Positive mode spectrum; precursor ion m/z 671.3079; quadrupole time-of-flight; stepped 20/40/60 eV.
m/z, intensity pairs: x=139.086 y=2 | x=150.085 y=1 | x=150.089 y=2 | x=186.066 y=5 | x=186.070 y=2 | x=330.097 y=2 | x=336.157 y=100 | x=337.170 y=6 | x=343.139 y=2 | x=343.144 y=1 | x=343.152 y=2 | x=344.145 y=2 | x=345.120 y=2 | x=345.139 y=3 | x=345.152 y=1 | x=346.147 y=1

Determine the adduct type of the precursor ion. [2M+H]+. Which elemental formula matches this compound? C17H17N7O. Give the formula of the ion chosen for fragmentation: C34H35N14O2+. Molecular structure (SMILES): Cc1nn(-c2ccccc2)nc1C(=O)N1CCc2nnc(N)cc2C1.
